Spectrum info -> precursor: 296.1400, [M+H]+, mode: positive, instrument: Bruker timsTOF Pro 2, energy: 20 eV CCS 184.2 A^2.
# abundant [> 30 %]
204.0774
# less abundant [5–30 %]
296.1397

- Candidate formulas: C17H17N3O2 (+2.2 ppm), C9H21N5O4S (+4.4 ppm), C11H22ClN3O4 (+9.6 ppm); 22 CHNOPSFCl formulas within 10 ppm
- Which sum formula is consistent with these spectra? C17H17N3O2
- Structural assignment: C#CCC1(OC(=O)c2ccc(-n3cncn3)c(C)c2)CCC1
